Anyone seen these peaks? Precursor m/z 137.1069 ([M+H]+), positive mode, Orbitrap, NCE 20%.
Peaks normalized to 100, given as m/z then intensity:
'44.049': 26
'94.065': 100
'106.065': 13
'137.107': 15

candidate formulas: C8H12N2 (-3.1 ppm)
formula: C8H12N2
fragments: 106.065 C7H8N+, 94.065 C6H8N+, 44.049 C2H6N+
class: Organonitrogen compounds / Amines
np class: Alkaloids > Nicotinic acid alkaloids
name: betahistine
smiles: c1(CCNC)ccccn1
reported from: Caenorhabditis elegans
